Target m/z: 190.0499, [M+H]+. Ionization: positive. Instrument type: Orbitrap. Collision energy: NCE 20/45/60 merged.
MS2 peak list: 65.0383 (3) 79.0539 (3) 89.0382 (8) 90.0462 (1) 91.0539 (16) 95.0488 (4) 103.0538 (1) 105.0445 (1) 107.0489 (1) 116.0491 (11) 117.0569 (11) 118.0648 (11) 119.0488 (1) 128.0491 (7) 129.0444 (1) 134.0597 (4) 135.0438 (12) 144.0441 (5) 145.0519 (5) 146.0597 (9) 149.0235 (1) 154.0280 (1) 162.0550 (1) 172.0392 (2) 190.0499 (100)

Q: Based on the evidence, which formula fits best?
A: C10H7NO3
Q: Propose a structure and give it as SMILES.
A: O=C(O)c1cccc(-c2cnco2)c1
Q: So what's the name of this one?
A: 3-(1,3-oxazol-5-yl)benzoic Acid
